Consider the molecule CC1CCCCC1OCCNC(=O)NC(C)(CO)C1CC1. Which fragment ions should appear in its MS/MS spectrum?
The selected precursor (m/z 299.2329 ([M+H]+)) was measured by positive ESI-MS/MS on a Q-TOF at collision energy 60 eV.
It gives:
strong (>30%): 79.0538 81.0699 87.0552
medium (5-30%): 62.0592 66.0459 77.0373
weak (<5%): 65.0390 69.0686 70.0646 82.0653 86.0946 97.1020 98.0981 134.0604 157.0971
Collision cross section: 176.2
